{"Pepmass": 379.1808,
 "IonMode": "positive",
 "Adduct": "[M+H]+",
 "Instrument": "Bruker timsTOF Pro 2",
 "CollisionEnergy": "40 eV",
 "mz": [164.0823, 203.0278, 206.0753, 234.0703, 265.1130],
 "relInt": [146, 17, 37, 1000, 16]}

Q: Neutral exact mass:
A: 378.1726
Q: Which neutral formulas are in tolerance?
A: C18H26N4O3S (+2.5 ppm), C14H30F3N2O2PS (+4.6 ppm), C20H24F2N2O3 (-5.2 ppm), C14H28F2O9 (+8.9 ppm), C16H25F3N4OS (+9.0 ppm); 78 CHNOPSFCl formulas within 10 ppm
Q: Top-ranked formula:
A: C18H26N4O3S
Q: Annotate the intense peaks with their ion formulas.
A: 234.0703 C11H12N3OS+; 206.0753 C10H12N3S+
Q: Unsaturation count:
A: 8
Q: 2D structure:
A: c1(-c2c(C)c(C)nn(C)c2=O)nc(CN(C)C2(CO)CCOCC2)cs1
